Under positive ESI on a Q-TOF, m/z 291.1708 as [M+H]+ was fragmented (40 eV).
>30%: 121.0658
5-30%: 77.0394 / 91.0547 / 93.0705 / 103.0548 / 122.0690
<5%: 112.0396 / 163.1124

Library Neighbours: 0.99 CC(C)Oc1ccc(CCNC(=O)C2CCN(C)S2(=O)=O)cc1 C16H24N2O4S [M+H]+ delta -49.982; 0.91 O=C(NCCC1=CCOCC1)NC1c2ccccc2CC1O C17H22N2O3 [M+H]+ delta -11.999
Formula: C16H22N2O3
Precursor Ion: C16H23N2O3+
Rdbe: 7
Smiles: O=C1NCCC1C(=O)NCCc1ccc(OC(C)C)cc1
